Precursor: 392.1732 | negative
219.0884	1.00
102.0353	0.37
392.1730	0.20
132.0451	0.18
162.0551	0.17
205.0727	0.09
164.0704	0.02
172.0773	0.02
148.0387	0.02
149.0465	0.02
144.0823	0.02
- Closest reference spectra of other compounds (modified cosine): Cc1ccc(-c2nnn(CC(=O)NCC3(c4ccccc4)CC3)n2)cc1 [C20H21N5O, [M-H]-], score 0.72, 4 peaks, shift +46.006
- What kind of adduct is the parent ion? [M-H]-
- What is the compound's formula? C21H23N5O3
- Assign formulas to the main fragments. 219.0884 C10H11N4O2-; 205.0727 C9H9N4O2-; 132.0451 C8H6NO-; 102.0353 C7H4N-
- Assigned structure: COc1ccc(-c2nnn(CC(=O)NC3CCCc4ccccc43)n2)cc1OC
- Instrument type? Bruker timsTOF Pro 2
- Energy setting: 20 eV
- CCS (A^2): 203.0
